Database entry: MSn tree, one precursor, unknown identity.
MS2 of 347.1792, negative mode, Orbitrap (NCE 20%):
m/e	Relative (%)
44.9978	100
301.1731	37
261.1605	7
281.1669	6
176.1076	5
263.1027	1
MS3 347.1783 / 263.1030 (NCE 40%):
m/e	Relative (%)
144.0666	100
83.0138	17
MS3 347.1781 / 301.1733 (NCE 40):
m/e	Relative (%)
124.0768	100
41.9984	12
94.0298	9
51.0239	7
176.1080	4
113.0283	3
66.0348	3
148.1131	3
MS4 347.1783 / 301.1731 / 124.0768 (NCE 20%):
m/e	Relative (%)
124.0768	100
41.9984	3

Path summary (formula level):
C16H25F2N2O4-, minus CH2O2 gives C15H23F2N2O2-, minus C8H13F2NO gives C7H10NO-
Q: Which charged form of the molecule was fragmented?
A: [M+HCOO]-
Q: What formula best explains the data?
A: C15H24F2N2O2
Q: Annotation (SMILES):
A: CC(C)NC(=O)C1CCCC(NC(=O)C2C(C)C2(F)F)C1
